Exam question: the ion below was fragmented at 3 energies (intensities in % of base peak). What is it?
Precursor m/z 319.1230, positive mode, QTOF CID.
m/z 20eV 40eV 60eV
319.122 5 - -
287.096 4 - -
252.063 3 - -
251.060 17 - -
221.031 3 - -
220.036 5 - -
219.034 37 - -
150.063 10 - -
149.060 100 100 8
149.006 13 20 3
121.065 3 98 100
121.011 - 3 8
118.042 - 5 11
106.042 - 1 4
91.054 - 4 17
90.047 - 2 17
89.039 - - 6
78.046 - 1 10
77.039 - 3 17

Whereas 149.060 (C9H9O2+) is the most intense fragment under gentle conditions, 121.065 (C8H9O+) prevails under harsh ones.
adduct: [M+H]+
fragments: 251.060 C10H11N4O2S+, 219.034 C9H7N4OS+, 149.060 C9H9O2+, 149.006 C8H5OS+, 121.065 C8H9O+, 118.042 C6H4N3+, 91.054 C7H7+, 90.047 C7H6+
formula: C15H18N4O2S
smiles: C1CCCC1n1nnnc1SCc1ccc(C(=O)OC)cc1
